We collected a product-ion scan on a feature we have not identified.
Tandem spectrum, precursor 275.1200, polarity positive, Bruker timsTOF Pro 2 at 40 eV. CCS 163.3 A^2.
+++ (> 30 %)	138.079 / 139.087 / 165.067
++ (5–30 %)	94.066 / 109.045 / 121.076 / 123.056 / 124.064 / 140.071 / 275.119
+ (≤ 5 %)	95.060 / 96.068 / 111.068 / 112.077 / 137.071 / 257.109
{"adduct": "[M+H]+", "formula": "C15H15FN2O2", "smiles": "Cc1cc(=O)n(C)cc1NC(=O)Cc1cccc(F)c1"}
